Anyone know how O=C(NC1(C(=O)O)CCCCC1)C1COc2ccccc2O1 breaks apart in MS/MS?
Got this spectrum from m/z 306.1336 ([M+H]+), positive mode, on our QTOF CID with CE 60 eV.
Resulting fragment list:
STRONG: 77.0389 [C6H5+], 98.0970 [C6H12N+], 107.0498 [C7H7O+], 135.0445 [C8H7O2+]. MEDIUM: 79.0548 [C6H7+], 81.0340 [C5H5O+], 81.0704 [C6H9+], 109.0291 [C6H5O2+].
